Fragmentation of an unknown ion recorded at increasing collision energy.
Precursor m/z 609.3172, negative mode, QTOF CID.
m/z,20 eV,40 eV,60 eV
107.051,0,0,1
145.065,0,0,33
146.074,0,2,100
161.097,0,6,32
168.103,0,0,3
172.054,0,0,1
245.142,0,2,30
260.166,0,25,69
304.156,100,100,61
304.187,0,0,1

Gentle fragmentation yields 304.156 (C17H22NO4-) as the main ion, while stronger fragmentation makes 146.074 (C10H10O-) the main ion.
Q: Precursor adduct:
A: [2M-H]-
Q: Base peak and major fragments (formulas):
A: 304.156 C17H22NO4-; 260.166 C16H22NO2-; 161.097 C11H13O-; 146.074 C10H10O-; 145.065 C10H9O-
Q: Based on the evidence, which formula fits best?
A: C17H23NO4
Q: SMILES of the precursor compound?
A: CCCCN1C(=O)CCC(C(=O)O)C1c1ccc(OC)cc1
